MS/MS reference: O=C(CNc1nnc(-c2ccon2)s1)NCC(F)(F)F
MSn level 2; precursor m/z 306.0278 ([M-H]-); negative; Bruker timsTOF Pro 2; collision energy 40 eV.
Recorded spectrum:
| Ion m/z | rel_int % | Ion |
| ----- | ----- | ----- |
| 230.030 | 24 |  |
| 210.025 | 13 |  |
| 185.027 | 100 |  |
| 165.021 | 22 |  |
| 160.033 | 24 |  |
| 140.026 | 21 |  |
| 132.033 | 20 |  |
| 68.013 | 62 | C3H2NO- |
Collision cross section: 181.2
